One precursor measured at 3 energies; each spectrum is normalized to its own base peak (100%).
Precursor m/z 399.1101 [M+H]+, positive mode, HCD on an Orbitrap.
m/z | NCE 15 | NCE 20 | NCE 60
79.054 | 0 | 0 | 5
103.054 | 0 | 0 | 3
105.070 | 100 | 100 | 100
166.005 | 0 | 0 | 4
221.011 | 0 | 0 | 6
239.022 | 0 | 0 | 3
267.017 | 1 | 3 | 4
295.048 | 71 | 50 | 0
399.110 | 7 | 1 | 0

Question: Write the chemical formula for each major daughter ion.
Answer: 295.048 C13H12ClN2O4+; 105.070 C8H9+
Question: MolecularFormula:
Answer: C21H19ClN2O4
Question: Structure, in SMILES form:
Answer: c1cc(C)ccc1COc1cc(=O)n(-c2ccccc2Cl)nc1C(=O)OCC
